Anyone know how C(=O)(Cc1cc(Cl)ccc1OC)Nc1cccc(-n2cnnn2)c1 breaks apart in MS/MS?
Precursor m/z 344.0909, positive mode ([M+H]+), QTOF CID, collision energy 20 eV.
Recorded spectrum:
**faint (≤ 5 %)** 316.086 / 301.072 / 127.031
**moderate (5–30 %)** 344.091 / 125.016
**intense (> 30 %)** 155.027 / 134.072
